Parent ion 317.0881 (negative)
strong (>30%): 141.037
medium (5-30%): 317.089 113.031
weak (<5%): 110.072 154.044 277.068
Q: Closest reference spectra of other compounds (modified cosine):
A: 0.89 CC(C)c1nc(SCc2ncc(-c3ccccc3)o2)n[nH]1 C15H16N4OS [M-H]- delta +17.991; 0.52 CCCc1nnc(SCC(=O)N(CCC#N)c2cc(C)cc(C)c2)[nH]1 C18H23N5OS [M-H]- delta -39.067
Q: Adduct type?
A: [M-H]-
Q: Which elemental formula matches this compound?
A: C15H15FN4OS
Q: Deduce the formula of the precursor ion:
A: C15H14FN4OS-
Q: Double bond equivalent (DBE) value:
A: 10
Q: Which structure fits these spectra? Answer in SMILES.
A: CCCc1nnc(SCc2ncc(-c3ccc(F)cc3)o2)[nH]1
Q: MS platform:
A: Bruker timsTOF Pro 2
Q: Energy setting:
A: stepped 20/40/60 eV
Q: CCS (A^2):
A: 172.1
